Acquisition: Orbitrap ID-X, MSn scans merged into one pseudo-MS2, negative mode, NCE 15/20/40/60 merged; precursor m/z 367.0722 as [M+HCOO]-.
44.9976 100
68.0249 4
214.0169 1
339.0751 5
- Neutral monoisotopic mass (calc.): 322.0736
- Which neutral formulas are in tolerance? C13H14N4O4S (+1.3 ppm), C11H16F2N4OS2 (+2.0 ppm), C12H16ClFN2O5 (+2.5 ppm), C11H16FN2O6P (+3.1 ppm), C10H21ClF2N2OS2 (-3.7 ppm); 45 CHNOPSFCl formulas within 5 ppm
- Deduce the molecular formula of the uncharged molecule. C13H14N4O4S
- Fragment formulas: 68.0249 C2H2N3-, 44.9976 CHO2-
- How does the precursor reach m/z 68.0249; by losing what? C12H13NO6S
- Write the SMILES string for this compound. COC(=O)c1ccc(S(=O)(=O)N2CC(n3ccnn3)C2)cc1
